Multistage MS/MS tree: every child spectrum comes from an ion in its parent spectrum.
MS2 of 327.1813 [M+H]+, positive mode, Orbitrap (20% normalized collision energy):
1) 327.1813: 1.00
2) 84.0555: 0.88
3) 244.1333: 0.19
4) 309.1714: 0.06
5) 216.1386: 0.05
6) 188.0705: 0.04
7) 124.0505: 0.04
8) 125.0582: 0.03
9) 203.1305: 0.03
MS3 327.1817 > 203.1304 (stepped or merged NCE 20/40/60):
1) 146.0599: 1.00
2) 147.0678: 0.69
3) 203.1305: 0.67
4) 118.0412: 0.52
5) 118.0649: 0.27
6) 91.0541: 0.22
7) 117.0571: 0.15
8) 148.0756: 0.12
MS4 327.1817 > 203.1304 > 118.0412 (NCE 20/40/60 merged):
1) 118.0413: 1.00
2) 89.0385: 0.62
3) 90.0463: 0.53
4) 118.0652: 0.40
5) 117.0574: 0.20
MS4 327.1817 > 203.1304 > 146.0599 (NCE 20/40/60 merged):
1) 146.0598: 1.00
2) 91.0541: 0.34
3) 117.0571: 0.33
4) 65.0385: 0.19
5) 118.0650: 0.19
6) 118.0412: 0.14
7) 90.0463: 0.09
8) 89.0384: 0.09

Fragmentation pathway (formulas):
C18H23N4O2+ -(C5H6N3O)-> C13H17NO+ -(C4H9)-> C9H8NO+
{"formula": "C18H22N4O2", "name": "N-(1H-imidazol-2-yl)-2-{[1-(3-methylbutyl)-1H-indol-4-yl]oxy}acetamide", "smiles": "CC(C)CCn1ccc2c(OCC(=O)Nc3ncc[nH]3)cccc21"}
